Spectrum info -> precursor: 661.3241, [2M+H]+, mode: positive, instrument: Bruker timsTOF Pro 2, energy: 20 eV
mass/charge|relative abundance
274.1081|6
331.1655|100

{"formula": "C18H22N2O4", "fragments": "331.1655 C18H23N2O4+; 274.1081 C15H16NO4+", "smiles": "C(=O)(CC1(C(=O)O)CCCC1)Nc1ccc(C(=O)NC2CC2)cc1", "name": "1-({[4-(cyclopropylcarbamoyl)phenyl]carbamoyl}methyl)cyclopentane-1-carboxylic acid"}
